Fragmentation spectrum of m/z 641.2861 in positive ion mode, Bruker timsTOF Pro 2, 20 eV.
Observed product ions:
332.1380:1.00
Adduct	[2M+Na]+
Neutral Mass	309.1477
Formula	C18H19N3O2
Fragments	332.1380 C18H19N3NaO2+
